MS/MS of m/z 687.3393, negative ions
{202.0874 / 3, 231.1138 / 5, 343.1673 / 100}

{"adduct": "[2M-H]-", "formula": "C19H24N2O4", "fragments": "343.1673 C19H23N2O4-; 231.1138 C13H15N2O2-; 202.0874 C12H12NO2-", "smiles": "O=C(O)c1ccc(CCNC(=O)C2CC(=O)N(C3CCCC3)C2)cc1", "instrument": "Bruker timsTOF Pro 2", "collision_energy": "40 eV", "ccs": "258.2"}
